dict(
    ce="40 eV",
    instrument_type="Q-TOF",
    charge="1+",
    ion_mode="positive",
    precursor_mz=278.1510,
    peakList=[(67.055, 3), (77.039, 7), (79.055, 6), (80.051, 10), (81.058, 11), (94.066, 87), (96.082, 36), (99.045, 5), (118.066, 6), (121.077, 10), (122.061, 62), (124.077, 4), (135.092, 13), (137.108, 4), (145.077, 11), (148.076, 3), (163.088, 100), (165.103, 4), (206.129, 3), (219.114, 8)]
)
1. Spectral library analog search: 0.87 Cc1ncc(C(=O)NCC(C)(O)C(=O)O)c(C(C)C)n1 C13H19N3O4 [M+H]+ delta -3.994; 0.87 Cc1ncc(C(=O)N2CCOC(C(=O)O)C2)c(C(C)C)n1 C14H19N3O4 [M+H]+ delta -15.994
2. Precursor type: [M+H]+
3. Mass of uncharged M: 277.1426
4. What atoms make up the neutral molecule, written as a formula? C14H19N3O3
5. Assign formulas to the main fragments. 163.088 C9H11N2O+; 145.077 C9H9N2+; 135.092 C8H11N2+; 121.077 C7H9N2+; 118.066 C8H8N+; 99.045 C5H7O2+; 81.058 C5H7N+; 80.051 C5H6N+
6. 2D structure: C1(NC(=O)c2cnc(C)nc2C(C)C)CC(C(=O)O)C1
